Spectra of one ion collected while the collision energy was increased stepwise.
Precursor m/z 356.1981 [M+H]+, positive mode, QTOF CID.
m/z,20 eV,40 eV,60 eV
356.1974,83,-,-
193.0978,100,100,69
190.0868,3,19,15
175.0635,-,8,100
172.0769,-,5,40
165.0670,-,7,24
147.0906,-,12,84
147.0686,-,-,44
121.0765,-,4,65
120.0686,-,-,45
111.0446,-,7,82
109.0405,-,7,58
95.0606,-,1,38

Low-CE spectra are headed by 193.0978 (C10H13N2O2+); high-CE spectra are headed by 175.0635 (C10H9NO2+).
Assigned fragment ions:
193.0978 C10H13N2O2+, 190.0868 C11H12NO2+, 175.0635 C10H9NO2+, 172.0769 C11H10NO+, 165.0670 C8H9N2O2+, 147.0906 C9H11N2+, 147.0686 C9H9NO+, 121.0765 C7H9N2+
Q: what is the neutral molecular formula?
C20H25N3O3
Compound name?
5-methoxy-2-[(2R,3R)-2-(1-methyl-1H-imidazol-2-yl)oxane-3-carbonyl]-1,2,3,4-tetrahydroisoquinoline
Compound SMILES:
c1ccc2c(c1OC)CCN(C(=O)C1CCCOC1c1nccn1C)C2
